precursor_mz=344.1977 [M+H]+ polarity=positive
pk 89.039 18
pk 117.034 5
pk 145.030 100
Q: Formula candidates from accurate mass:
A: C13H31Cl2N5O (-0.4 ppm), C19H25N3O3 (+2.4 ppm), C16H29ClF3NO (+4.2 ppm), C14H23F2N7O (-8.1 ppm); 39 CHNOPSFCl formulas within 10 ppm
Q: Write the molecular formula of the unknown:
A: C19H25N3O3
Q: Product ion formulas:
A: 145.030 C9H5O2+, 117.034 C8H5O+, 89.039 C7H5+
Q: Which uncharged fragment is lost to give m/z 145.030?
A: C10H21N3O
Q: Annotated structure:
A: CCC(C)NC(=O)CN1CCN(C(=O)c2coc3ccccc23)CC1
Q: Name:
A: 2-[4-(1-benzofuran-3-carbonyl)piperazin-1-yl]-N-(butan-2-yl)acetamide
Q: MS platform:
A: Bruker timsTOF Pro 2
Q: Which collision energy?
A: 60 eV
Q: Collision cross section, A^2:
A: 193.5
